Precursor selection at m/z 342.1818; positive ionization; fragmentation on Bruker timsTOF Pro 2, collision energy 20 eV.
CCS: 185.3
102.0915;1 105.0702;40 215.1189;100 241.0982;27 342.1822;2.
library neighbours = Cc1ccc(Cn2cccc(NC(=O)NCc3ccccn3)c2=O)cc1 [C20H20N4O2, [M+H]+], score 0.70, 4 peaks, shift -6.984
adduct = [M+H]+
neutral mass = 341.1739
candidate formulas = C11H25ClFN7O2 (+0.9 ppm), C19H23N3O3 (+1.7 ppm), C9H21F2N9O3 (+2.9 ppm), C16H27ClF3NO (+3.5 ppm), C19H23F4N (-6.3 ppm); 40 CHNOPSFCl formulas within 10 ppm
formula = C19H23N3O3
precursor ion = C19H24N3O3+
smiles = Cc1ccc(Cn2cccc(NC(=O)NC3CCOC3C)c2=O)cc1
name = 3-(2-methyloxolan-3-yl)-1-{1-[(4-methylphenyl)methyl]-2-oxo-1,2-dihydropyridin-3-yl}urea
